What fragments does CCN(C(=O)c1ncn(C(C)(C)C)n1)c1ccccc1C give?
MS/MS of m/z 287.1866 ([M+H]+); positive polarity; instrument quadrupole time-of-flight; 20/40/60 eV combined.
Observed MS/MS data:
**<5%** 136.1132,106.0662
**5-30%** 162.0925,134.0611,120.0816,96.0203,91.0554
**>30%** 231.1259
